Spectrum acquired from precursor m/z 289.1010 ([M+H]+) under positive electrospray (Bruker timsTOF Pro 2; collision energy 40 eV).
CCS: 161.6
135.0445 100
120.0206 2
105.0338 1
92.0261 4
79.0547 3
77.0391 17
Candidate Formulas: C15H16N2O2S (+1.6 ppm), C10H11F3N6O (-3.2 ppm), C13H18FO4P (+3.6 ppm); 44 CHNOPSFCl formulas within 10 ppm
Formula: C15H16N2O2S
Smiles: COc1ccccc1C(=O)N(c1nc(C)cs1)C1CC1
